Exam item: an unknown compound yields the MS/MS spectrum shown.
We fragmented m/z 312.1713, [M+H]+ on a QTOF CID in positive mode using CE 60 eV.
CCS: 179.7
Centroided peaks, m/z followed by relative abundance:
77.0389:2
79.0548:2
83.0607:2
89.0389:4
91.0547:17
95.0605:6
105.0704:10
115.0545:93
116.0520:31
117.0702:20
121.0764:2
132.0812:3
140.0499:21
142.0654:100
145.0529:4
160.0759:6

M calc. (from [M+H]+): 312.1713 - 1.0073 = 311.1640 Da
Even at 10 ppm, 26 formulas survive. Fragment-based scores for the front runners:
C11H21N9S -0.1 ppm, 81%
C18H21N3O2 +2.1 ppm, 90%
C11H18FN9O +7.0 ppm, 84%
C13H19F2N7 -9.6 ppm, 81%
In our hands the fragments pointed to C18H21N3O2: +2.1 ppm, RDBE 10.
MS2 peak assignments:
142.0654 C10H8N+, loss of C8H14N2O2
140.0499 C10H6N+, loss of C8H16N2O2
117.0702 C9H9+, loss of C9H13N3O2
115.0545 C9H7+, loss of C9H15N3O2
91.0547 C7H7+, loss of C11H15N3O2; benzyl/tropylium
Putative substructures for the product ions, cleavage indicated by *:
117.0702 *CCc1ccccc1C*
115.0545 *CCc1ccccc1C*
Pretty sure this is 2-[(2S,3S)-2-(1-methyl-1H-pyrazol-4-yl)oxolane-3-carbonyl]-1,2,3,4-tetrahydroisoquinoline, C18H21N3O2, SMILES Cn1cc(C2OCCC2C(=O)N2CCc3ccccc3C2)cn1.
